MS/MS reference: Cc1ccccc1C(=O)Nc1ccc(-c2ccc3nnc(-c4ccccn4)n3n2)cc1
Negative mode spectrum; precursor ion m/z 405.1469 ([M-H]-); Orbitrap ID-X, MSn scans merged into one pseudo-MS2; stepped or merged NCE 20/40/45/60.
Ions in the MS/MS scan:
41.9982 12
89.0145 15
117.0458 52
118.0298 3
141.0458 10
143.0250 15
169.0517 14
190.0660 3
196.0625 69
209.0702 3
217.0765 3
235.0873 100
273.1031 9
287.1047 38
405.1467 83
